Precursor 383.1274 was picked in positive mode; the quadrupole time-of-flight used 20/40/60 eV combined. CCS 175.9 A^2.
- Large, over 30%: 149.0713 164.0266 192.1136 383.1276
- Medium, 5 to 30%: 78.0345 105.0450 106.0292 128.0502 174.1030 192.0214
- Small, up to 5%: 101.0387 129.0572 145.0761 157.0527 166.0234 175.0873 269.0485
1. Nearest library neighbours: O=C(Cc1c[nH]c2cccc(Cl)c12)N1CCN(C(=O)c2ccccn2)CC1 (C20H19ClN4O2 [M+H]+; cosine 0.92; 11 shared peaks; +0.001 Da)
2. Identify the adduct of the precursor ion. [M+H]+
3. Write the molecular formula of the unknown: C20H19ClN4O2
4. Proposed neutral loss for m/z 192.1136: C10H6ClNO
5. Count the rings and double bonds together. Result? 13
6. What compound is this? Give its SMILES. O=C(Cc1c[nH]c2ccc(Cl)cc12)N1CCN(C(=O)c2ccccn2)CC1
